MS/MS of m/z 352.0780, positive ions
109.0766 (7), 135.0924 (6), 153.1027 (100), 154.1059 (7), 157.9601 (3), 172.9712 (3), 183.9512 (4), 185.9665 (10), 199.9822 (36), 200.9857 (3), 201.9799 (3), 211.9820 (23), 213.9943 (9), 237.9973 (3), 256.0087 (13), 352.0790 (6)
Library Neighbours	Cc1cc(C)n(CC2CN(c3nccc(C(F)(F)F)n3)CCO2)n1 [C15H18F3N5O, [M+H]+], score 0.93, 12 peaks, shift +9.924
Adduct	[M+H]+
Neutral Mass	351.0695
Formula	C14H18BrN5O
Smiles	Cc1cc(C)n(CC2CN(c3ncc(Br)cn3)CCO2)n1
Instrument	Bruker timsTOF Pro 2
Collision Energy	40 eV
